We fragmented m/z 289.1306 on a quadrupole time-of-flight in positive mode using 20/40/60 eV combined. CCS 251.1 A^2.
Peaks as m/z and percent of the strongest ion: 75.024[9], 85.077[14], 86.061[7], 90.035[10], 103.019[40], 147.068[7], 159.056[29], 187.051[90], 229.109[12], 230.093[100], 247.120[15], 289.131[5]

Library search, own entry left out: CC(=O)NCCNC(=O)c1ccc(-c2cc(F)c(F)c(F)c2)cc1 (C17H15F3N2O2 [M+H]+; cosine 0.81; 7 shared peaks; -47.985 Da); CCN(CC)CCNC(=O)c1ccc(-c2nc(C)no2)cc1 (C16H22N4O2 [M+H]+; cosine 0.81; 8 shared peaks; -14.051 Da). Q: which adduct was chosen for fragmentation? [M+H]+. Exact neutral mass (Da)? 288.1222. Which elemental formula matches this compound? C14H16N4O3. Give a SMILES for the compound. CC(=O)NCCNC(=O)c1ccc(-c2nc(C)no2)cc1.
